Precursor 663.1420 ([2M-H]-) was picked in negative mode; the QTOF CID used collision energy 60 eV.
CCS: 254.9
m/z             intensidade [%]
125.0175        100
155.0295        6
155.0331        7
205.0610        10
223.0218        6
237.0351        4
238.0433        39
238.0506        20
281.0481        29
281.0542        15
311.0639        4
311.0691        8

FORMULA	C15H13FN4O2S
SMILES	N#Cc1ccc(F)c(CNC(=O)Nc2nc3c(s2)COCC3)c1
NAME	1-[(5-cyano-2-fluorophenyl)methyl]-3-{4H,6H,7H-pyrano[4,3-d][1,3]thiazol-2-yl}urea
